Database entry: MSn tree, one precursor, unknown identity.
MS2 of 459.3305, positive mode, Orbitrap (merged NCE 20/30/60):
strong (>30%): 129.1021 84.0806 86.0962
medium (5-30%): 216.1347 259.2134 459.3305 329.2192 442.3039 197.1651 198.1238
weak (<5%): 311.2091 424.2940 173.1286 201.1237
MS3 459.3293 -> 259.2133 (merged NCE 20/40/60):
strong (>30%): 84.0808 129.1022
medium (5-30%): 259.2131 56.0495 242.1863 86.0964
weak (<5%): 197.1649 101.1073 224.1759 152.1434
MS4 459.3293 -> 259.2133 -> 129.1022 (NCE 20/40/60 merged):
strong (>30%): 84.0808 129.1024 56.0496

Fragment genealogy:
C21H43N6O5+ -(C9H16N2O3)-> C12H27N4O2+ -(C6H14N2O)-> C6H13N2O+
adduct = [M+H]+
formula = C21H42N6O5
smiles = CC(C)CC(N)C(=O)NC(CO)C(=O)NC(CCCCN)C(=O)NC(CC(C)C)C(N)=O
name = LSKL, Inhibitor of Thrombospondin (TSP-1)
